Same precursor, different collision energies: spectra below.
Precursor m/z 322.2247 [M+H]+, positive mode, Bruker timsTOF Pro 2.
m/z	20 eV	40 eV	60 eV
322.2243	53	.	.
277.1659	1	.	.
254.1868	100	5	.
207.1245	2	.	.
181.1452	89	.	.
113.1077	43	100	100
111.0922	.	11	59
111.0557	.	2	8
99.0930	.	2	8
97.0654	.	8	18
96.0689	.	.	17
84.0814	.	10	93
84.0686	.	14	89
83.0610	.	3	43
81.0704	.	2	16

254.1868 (C13H24N3O2+) is most intense at low collision energy but is overtaken by 113.1077 (C6H13N2+) at high collision energy.
Fragment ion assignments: 254.1868 C13H24N3O2+; 181.1452 C9H17N4+; 113.1077 C6H13N2+; 111.0922 C6H11N2+; 97.0654 C6H9O+; 96.0689 C5H8N2+; 84.0814 C5H10N+; 84.0686 C4H8N2+. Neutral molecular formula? C16H27N5O2. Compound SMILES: CCN1CCN(C(=O)NCCC2CCCO2)CC1c1ncc[nH]1.
